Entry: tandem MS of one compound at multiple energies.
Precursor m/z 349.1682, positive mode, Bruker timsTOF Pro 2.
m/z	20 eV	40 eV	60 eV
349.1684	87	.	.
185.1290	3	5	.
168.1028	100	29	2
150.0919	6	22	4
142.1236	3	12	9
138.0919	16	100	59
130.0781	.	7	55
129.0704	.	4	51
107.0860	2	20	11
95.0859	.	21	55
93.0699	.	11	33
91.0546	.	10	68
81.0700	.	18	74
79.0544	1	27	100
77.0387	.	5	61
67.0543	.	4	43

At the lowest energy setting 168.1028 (C9H14NO2+) is the base peak; at the highest, 79.0544 (C6H7+) is.
- which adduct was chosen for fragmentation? [M+H]+
- What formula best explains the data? C19H25ClN2O2
- Propose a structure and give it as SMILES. O=C(NCC1(c2cccc(Cl)c2)CC1)N1CCC2(CCOCC2)C1
- Name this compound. N-{[1-(3-chlorophenyl)cyclopropyl]methyl}-8-oxa-2-azaspiro[4.5]decane-2-carboxamide
